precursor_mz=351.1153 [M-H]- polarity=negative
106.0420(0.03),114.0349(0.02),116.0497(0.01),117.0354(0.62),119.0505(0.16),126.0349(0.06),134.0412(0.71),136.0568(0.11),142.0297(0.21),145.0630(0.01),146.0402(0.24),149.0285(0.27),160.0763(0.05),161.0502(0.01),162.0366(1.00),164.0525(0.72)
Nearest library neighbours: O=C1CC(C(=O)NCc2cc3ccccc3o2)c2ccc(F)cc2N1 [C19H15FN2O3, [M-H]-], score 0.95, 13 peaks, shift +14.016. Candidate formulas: C11H19F2N6O3P (+0.4 ppm), C20H17FN2O3 (+0.7 ppm), C7H20Cl2F2N10 (+2.3 ppm), C13H25F4O2PS (-6.6 ppm); 89 CHNOPSFCl formulas within 10 ppm. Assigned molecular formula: C20H17FN2O3. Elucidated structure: c1(F)ccc2c(c1)NC(=O)CC2C(=O)NC(C)c1cc2ccccc2o1. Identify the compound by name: N-[1-(1-benzofuran-2-yl)ethyl]-7-fluoro-2-oxo-1,2,3,4-tetrahydroquinoline-4-carboxamide. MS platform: Bruker timsTOF Pro 2. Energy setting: 60 eV. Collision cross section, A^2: 186.6.
